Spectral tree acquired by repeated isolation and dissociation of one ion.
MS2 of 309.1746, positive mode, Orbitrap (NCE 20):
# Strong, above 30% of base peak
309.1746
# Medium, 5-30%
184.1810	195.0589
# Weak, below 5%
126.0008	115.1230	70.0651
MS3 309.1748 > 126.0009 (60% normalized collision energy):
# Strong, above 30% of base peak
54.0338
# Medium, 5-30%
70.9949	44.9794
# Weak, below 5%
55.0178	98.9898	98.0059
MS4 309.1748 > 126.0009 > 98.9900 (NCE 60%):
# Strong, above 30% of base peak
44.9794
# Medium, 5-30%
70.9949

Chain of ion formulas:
C15H25N4OS+ -(C10H21N3)-> C5H4NOS+ -(CHN)-> C4H3OS+
{"adduct": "[M+H]+", "formula": "C15H24N4OS", "smiles": "N1(C(=O)Cc2cncs2)CCC(N2CCN(CC)CC2)C1"}
